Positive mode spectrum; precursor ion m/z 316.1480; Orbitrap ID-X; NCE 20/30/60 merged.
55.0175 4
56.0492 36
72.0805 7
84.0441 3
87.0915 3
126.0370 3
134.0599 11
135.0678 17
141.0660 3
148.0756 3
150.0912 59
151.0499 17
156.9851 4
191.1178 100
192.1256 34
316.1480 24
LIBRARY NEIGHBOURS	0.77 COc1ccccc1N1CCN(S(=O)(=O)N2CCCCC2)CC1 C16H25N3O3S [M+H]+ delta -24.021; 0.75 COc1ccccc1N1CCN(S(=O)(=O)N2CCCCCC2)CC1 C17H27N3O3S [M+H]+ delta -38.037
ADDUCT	[M+H]+
NEUTRAL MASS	315.1405
FORMULA	C17H21N3OS
GROUPS	methoxy, aniline nitrogen, benzene ring, piperazine, thiophene
SMILES	COc1ccccc1N1CCN(N=C(C)c2cccs2)CC1
